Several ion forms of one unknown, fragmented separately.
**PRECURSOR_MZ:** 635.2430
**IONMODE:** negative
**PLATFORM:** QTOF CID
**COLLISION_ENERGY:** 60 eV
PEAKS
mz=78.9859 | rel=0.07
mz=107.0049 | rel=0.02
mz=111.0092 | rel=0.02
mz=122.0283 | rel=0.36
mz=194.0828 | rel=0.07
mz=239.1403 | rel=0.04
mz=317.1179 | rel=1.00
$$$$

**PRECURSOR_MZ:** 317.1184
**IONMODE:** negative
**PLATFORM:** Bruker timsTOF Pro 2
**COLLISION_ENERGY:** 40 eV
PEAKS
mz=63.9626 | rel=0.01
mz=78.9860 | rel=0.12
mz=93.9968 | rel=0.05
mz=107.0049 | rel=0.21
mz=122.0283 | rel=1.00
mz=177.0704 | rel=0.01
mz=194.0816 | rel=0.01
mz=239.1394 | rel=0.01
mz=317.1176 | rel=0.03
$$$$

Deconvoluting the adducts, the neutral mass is 318.1251 from 635.2430 as [2M-H]-, 318.1257 from 317.1184 as [M-H]-.
formula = C13H22N2O5S
fragments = from the [2M-H]- precursor, 317.1179 C13H21N2O5S-; 239.1403 C12H19N2O3-; 194.0828 C10H12NO3-; 122.0283 C3H8NO2S-; 78.9859 CH3O2S-
smiles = CCN(C1CCN(C(=O)C2CC2C(=O)O)CC1)S(C)(=O)=O
